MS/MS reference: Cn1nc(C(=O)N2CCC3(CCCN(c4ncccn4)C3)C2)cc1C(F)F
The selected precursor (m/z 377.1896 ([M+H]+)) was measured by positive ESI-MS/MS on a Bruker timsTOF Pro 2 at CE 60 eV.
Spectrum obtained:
strong (>30%): 159.0373 [C6H5F2N2O+]
medium (5-30%): 108.0564 122.0722
weak (<5%): 79.0547 [C6H7+] 81.0450 [C4H5N2+] 96.0563
Ion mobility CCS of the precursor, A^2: 185.7
